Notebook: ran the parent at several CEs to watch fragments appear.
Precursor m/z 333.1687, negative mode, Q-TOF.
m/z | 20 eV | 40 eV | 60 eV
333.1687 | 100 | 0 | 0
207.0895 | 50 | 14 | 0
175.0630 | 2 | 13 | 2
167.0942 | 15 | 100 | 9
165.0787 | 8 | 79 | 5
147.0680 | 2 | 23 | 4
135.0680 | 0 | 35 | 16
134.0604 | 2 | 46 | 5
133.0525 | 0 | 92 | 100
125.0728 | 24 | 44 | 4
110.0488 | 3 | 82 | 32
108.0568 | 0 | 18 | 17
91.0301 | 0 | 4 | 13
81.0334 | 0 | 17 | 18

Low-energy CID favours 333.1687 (C15H21N6O3-), whereas high-energy CID favours 133.0525 (C6H5N4-).
adduct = [M-H]-
formula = C15H22N6O3
smiles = COC1CC(c2ncn[nH]2)N(C(=O)COc2c(C)nn(C)c2C)C1
